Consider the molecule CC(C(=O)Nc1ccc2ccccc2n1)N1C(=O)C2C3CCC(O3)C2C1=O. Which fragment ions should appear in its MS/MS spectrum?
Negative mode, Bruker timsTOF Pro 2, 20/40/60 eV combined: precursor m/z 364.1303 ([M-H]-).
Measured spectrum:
m/z (Th): 122.024; 143.061; 166.051; 308.105; 320.105; 346.120; 364.130
I(rel): 8; 20; 100; 20; 14; 28; 61
annotation: C6H4NO2-; C9H7N2-; C8H8NO3-; C17H14N3O3-; C18H14N3O3-; C20H16N3O3-; C20H18N3O4-
